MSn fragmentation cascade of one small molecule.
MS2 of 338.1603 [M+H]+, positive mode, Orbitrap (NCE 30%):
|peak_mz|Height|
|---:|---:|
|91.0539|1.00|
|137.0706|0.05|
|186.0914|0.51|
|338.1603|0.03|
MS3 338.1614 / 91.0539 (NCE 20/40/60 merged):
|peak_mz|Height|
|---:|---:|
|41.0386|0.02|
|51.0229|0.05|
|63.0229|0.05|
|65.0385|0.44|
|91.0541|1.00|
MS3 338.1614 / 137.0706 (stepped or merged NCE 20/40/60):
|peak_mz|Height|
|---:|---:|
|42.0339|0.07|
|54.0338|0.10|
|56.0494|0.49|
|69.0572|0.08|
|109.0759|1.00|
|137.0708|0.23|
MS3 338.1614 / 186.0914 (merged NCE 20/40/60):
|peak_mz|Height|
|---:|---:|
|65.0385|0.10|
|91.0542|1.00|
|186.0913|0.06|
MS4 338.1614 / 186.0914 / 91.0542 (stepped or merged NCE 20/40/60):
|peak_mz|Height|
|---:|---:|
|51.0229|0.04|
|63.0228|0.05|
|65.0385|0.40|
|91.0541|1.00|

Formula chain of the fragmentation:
C18H20N5O2+, minus C11H13N5O2 gives C7H7+
C18H20N5O2+, minus C6H8N4O gives C12H12NO+, minus C5H5NO gives C7H7+
Proposed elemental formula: C18H19N5O2. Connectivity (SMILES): Cc1cn2nncc2c(=O)n1CC1CC(=O)N(Cc2ccccc2)C1.
